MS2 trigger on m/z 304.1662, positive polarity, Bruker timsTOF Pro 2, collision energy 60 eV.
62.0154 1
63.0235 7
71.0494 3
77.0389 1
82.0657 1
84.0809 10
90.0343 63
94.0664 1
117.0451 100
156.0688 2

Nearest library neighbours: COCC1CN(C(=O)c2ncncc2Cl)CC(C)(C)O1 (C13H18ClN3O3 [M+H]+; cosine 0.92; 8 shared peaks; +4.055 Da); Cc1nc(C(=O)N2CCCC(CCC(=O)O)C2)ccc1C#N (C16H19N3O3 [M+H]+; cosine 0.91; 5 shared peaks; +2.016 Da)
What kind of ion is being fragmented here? [M+H]+
What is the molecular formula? C16H21N3O3
Q: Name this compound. 6-[6-(methoxymethyl)-2,2-dimethylmorpholine-4-carbonyl]-2-methylpyridine-3-carbonitrile
Q: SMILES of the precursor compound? COCC1CN(C(=O)c2ccc(C#N)c(C)n2)CC(C)(C)O1
